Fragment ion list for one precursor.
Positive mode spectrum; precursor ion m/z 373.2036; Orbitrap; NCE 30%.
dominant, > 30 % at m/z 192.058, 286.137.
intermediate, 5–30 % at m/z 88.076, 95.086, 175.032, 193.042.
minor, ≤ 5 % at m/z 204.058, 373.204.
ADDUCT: [M+H]+
NEUTRAL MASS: 372.1973
PRECURSOR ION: C17H27F2N4O3+
FRAGMENTS: 286.137 C13H18F2N3O2+, 192.058 C6H8F2N3O2+, 175.032 C6H5F2N2O2+, 95.086 C7H11+, 88.076 C4H10NO+
NEUTRAL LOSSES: C4H9NO (morpholine) to 286.137
FORMULA: C17H26F2N4O3
RDBE: 6
GROUPS: amide, tertiary amine, morpholine, pyrazole
SMILES: Cn1nc(C(=O)NCC2(N3CCOCC3)CCCCC2)cc1OC(F)F
